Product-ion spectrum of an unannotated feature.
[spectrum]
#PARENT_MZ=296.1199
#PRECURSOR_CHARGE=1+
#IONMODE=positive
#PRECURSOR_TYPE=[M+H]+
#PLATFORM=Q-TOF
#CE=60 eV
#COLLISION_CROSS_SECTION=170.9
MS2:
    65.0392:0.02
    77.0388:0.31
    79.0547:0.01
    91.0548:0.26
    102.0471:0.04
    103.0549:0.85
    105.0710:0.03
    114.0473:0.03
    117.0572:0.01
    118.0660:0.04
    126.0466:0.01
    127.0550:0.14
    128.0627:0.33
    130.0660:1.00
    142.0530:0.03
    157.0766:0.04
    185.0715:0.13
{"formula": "C17H14FN3O", "smiles": "Cc1ccc(-c2cc(C(=O)Nc3ccccc3F)[nH]n2)cc1"}
